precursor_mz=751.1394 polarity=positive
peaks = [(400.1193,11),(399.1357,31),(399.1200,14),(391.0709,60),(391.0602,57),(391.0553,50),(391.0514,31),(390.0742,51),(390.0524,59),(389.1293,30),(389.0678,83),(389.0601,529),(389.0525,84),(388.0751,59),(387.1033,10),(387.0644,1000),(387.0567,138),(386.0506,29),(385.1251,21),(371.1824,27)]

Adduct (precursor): [2M+Na]+
Deduce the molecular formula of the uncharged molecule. C18H18Cl2N2O2
Instrument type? Bruker timsTOF Pro 2
Collision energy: 20 eV
CCS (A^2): 279.1
